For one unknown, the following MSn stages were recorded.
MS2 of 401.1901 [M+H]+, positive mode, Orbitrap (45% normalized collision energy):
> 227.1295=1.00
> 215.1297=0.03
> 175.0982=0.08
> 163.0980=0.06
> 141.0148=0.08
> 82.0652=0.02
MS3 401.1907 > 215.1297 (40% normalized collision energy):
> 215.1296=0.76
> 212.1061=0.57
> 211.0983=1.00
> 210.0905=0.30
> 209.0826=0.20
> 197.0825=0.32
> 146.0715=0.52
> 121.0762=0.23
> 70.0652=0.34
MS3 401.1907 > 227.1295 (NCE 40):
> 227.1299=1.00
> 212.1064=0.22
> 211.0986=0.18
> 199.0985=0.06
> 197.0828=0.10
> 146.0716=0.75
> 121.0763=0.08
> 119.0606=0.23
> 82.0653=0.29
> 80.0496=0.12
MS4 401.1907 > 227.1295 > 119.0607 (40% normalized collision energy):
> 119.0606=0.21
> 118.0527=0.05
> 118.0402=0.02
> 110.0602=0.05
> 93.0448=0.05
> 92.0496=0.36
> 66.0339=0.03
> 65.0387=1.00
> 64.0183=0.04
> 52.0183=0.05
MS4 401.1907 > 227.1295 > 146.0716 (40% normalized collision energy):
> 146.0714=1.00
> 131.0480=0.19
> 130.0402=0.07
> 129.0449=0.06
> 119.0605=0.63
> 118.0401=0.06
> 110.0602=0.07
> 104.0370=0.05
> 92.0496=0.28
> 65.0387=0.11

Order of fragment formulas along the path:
C20H23F2N6O+ -(C8H8F2N2O)-> C12H15N4+
C20H23F2N6O+ -(C7H8F2N2O)-> C13H15N4+ -(C5H7N)-> C8H8N3+
{"formula": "C20H22F2N6O", "class": "Benzoic acids and derivatives", "smiles": "CCc1c[nH]c2ncnc(N3CCC(N)(CNC(=O)c4ccc(F)cc4F)C3)c12"}
